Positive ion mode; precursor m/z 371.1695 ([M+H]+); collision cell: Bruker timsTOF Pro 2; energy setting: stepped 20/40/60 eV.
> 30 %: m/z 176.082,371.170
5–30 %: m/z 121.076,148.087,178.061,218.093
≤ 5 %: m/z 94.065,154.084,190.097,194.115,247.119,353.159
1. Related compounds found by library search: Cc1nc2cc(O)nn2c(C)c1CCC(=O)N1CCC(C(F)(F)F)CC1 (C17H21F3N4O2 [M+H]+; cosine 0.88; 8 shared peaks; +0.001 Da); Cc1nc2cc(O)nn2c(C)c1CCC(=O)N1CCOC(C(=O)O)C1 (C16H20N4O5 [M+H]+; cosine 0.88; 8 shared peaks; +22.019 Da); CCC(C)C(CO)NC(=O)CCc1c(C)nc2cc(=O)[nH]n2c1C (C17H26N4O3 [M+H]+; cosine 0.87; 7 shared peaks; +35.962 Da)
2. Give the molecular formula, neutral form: C17H21F3N4O2
3. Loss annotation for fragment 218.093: C6H10F3N
4. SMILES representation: Cc1nc2cc(O)nn2c(C)c1CCC(=O)N1CC(C)(CC(F)(F)F)C1
